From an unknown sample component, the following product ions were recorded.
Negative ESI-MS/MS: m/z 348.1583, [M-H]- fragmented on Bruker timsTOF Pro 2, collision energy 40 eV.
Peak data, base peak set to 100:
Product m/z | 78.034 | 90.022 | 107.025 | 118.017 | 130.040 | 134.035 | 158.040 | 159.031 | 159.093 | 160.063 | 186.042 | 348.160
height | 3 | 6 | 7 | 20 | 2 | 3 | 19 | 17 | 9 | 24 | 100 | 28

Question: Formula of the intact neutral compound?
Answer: C18H19N7O
Question: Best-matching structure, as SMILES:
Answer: O=C(Nc1ccc(-n2nccn2)nc1)N1CCC(c2cccnc2)CC1
Question: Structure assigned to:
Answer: 4-(pyridin-3-yl)-N-[6-(2H-1,2,3-triazol-2-yl)pyridin-3-yl]piperidine-1-carboxamide
